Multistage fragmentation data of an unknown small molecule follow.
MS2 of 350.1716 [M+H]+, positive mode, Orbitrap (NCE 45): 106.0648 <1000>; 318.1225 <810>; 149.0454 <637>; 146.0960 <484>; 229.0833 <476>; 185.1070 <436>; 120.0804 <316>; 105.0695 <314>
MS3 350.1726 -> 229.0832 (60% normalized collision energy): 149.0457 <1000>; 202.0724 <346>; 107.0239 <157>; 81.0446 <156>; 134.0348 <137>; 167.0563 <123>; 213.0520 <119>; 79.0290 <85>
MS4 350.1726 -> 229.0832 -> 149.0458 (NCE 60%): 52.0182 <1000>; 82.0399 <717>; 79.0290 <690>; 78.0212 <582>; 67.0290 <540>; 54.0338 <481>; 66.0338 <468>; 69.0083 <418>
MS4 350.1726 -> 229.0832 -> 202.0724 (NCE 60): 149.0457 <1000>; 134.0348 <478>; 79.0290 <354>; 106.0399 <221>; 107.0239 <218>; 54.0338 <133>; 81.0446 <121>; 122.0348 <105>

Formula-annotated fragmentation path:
C18H20N7O+ -(C8H11N)-> C10H9N6O+ -(C4H4N2)-> C6H5N4O+
C18H20N7O+ -(C8H11N)-> C10H9N6O+ -(CHN)-> C9H8N5O+
Question: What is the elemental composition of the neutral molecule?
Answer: C18H19N7O
Question: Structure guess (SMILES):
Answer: Cc1ccc(C)c(-n2ncc(Nc3nc4c(cnn4C)c(=O)[nH]3)c2C)c1
